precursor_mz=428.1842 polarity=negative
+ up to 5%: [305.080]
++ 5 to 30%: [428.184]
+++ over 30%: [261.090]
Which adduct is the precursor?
[M-H]-
Candidate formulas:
C14H32ClN7O4S (-2.4 ppm), C14H28F5N3O6 (+3.8 ppm), C17H33F2N3O3S2 (-3.9 ppm), C22H28ClN5O2 (-3.9 ppm); 60 CHNOPSFCl formulas within 5 ppm
Based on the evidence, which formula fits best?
C22H28ClN5O2
Note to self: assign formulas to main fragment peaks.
261.090 C13H14ClN4-
Can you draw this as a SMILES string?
CC(=O)NC1CCCC(C(=O)Nc2cc(-c3cnn4c3CC(C)(C)C4)c(Cl)cn2)C1
Instrument:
Orbitrap ID-X
CE:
NCE 20/30/60 merged
